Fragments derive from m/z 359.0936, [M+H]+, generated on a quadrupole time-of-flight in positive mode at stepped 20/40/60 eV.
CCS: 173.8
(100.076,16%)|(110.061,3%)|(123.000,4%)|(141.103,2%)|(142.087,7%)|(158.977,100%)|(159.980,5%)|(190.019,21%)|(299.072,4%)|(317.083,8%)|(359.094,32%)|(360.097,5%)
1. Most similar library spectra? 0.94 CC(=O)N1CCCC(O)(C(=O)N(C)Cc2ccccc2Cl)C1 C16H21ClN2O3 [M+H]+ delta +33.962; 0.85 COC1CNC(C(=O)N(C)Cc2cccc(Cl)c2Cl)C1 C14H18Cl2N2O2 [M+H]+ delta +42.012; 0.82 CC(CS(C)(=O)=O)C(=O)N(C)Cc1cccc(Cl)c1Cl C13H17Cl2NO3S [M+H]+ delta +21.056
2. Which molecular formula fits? C16H20Cl2N2O3
3. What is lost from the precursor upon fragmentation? C2H2O (ketene) to 317.083
4. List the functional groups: amide; alcohol; benzene ring; piperidine; aryl chloride
5. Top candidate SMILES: c1cc(Cl)c(CN(C)C(=O)C2(O)CCCN(C(C)=O)C2)c(Cl)c1
